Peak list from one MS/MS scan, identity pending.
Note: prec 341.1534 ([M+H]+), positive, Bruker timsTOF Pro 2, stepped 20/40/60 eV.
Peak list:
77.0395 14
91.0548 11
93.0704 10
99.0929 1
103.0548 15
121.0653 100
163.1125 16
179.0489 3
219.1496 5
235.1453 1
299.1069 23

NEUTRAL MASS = 340.1457
PRECURSOR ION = C16H25N2O4S+
FRAGMENTS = 299.1069 C13H19N2O4S+, 219.1496 C13H19N2O+, 163.1125 C11H15O+, 121.0653 C8H9O+, 103.0548 C8H7+, 93.0704 C7H9+, 91.0548 C7H7+, 77.0395 C6H5+
NEUTRAL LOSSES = C3H6 (propene) to 299.1069
DIAGNOSTIC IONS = 91.0548 = benzyl/tropylium, 77.0395 = phenyl
FORMULA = C16H24N2O4S
RDBE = 6
GROUPS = amide; sulfonamide; benzene ring
SMILES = CC(C)Oc1ccc(CCNC(=O)C2CCN(C)S2(=O)=O)cc1
